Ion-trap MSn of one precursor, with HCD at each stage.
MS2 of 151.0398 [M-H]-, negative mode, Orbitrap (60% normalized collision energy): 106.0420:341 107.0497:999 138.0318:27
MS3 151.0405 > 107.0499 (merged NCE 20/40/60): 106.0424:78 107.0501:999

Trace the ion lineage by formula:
C8H7O3- -(CO2)-> C7H7O-
1. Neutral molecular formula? C8H8O3
2. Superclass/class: Benzoic acids and derivatives
3. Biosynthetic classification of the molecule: Shikimates and Phenylpropanoids / Phenolic acids (C6-C1)
4. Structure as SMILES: Cc1cccc(C(=O)O)c1O
5. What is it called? 3-Methylsalicylic acid
6. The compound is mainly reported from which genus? Zanthoxylum
